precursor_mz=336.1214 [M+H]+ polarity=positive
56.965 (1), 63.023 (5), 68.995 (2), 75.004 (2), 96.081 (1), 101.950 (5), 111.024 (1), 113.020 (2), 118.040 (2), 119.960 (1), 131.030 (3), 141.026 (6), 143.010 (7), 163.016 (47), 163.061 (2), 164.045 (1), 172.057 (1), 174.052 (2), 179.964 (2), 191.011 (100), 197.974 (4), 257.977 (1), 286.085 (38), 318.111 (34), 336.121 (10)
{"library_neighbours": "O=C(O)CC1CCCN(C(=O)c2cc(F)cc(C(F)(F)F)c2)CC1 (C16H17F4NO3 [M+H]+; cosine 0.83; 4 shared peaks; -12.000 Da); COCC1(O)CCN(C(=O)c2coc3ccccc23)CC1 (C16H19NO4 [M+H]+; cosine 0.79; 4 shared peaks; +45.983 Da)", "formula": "C15H17F4NO3", "precursor_ion": "C15H18F4NO3+", "fragments": "318.111 C15H16F4NO2+, 286.085 C14H12F4NO+, 191.011 C8H3F4O+, 163.016 C7H3F4+, 143.010 C7H2F3+", "smiles": "COCC1(O)CCN(C(=O)c2cc(C(F)(F)F)ccc2F)CC1", "name": "1-[2-fluoro-5-(trifluoromethyl)benzoyl]-4-(methoxymethyl)piperidin-4-ol", "instrument": "Orbitrap ID-X, MSn scans merged into one pseudo-MS2", "collision_energy": "stepped or merged NCE 15/20/30/40/60"}
